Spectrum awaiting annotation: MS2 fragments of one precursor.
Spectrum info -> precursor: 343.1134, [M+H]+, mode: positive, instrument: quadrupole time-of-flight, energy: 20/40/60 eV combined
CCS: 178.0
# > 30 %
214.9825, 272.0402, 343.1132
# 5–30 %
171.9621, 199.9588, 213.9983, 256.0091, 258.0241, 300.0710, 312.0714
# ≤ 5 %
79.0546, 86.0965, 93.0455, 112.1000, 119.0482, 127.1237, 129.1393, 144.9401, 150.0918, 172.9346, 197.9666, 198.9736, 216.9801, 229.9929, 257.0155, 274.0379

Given [M+H]+, one obtains M = 343.1134 - 1.0073 = 342.1061 Da.
Allowing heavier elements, C14H23BrN4O fits at +1.8 ppm (RDBE 5).
Formulas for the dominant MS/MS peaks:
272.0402 C10H15BrN3O+, loss of C4H9N
258.0241 C9H13BrN3O+, loss of C5H11N
214.9825 C7H8BrN2O+, loss of C7H16N2
213.9983 C7H9BrN3+, loss of C7H15NO
199.9588 C6H5BrN2O+, loss of C8H19N2
Correct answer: CC(C)c1n[nH]c(C(=O)N2CCN(C)C(C)C2C)c1Br with formula C14H23BrN4O
